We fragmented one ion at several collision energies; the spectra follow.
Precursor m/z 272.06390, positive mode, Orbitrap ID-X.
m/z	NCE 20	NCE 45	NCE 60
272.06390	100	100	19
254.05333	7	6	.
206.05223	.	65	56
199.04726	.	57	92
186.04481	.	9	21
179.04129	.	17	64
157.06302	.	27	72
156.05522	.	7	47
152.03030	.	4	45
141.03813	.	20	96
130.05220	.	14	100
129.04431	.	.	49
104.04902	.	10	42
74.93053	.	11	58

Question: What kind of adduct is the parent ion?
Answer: [M+H]+
Question: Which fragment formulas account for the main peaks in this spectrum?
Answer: 206.05223 C10H6F2N3+, 186.04481 C10H5FN3+, 157.06302 C9H7N3+, 156.05522 C9H6N3+
Question: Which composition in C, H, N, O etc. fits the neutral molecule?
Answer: C11H8F3N3O2
Question: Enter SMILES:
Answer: FC(F)(F)c1cc(C2CC2)nc2cc(C(=O)O)nn12
